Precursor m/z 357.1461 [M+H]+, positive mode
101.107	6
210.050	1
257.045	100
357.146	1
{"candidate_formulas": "C20H24N2S2 (+2.1 ppm), C19H29ClS2 (-3.1 ppm), C19H20N2O5 (+4.5 ppm); 41 CHNOPSFCl formulas within 5 ppm", "formula": "C20H24N2S2", "fragments": "257.045 C15H13S2+, 101.107 C5H13N2+", "smiles": "CSc1ccc2c(c1)C(N1CCN(C)CC1)Cc1ccccc1S2", "instrument": "Orbitrap ID-X", "collision_energy": "NCE 20"}
